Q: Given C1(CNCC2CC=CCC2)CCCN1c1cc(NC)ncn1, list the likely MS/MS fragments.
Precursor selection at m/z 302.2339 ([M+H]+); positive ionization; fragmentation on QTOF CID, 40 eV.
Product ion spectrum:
strong (>30%): 191.1298 [C10H15N4+]
medium (5-30%): 137.0826 [C6H9N4+] 163.0982 [C8H11N4+]
weak (<5%): 81.0449 [C4H5N2+]
CCS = 178.3
